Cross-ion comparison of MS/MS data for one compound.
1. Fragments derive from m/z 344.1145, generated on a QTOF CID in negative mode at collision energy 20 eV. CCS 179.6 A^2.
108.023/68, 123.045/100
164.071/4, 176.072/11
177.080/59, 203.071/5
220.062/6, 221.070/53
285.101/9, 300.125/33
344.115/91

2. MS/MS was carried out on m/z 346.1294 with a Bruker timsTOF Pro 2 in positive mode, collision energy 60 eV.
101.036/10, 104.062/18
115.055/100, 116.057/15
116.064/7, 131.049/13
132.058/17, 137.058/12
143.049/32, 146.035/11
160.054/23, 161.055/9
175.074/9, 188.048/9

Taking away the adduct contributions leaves 345.1218 from 344.1145 as [M-H]-; 345.1221 from 346.1294 as [M+H]+.
1. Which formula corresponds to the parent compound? C18H19NO6
2. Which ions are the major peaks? from the [M+H]+ precursor, 175.074 C11H11O2+, 146.035 C9H6O2+, 143.049 C10H7O+, 137.058 C8H9O2+
3. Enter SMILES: COc1ccccc1OCc1ccc(C(=O)N2CCCC2C(=O)O)o1
